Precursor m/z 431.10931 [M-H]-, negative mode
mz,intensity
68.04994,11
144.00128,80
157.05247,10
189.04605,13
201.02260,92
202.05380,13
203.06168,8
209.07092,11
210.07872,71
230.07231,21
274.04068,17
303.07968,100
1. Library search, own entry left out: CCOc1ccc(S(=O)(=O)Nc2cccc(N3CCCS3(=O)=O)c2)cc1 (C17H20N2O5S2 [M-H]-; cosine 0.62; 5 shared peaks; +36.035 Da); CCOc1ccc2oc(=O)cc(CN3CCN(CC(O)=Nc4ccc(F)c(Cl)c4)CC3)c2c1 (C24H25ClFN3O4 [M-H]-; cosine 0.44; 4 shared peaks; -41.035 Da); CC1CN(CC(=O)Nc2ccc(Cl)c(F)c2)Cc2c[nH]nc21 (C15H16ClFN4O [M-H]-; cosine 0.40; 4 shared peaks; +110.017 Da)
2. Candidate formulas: C21H19ClF2N4O2 (+0.3 ppm), C20H19F2N4O3P (+0.7 ppm), C21H27ClF2OS2 (+1.4 ppm), C17H25F4O4PS (+4.3 ppm); 142 CHNOPSFCl formulas within 5 ppm
3. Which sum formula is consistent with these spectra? C21H19ClF2N4O2
4. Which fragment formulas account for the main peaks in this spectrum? 68.04994 C4H6N-
5. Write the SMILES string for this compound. O=C(CN1CCC2(CC1)N=C(c1cccc(F)c1)C(=O)N2)Nc1ccc(F)c(Cl)c1
6. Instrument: Orbitrap ID-X
7. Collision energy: 60% (normalized)
